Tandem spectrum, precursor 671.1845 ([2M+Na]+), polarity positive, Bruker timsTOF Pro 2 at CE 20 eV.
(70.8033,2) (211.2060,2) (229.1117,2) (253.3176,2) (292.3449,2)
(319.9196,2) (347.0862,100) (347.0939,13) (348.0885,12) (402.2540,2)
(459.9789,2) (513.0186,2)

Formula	C15H20N2O2S2
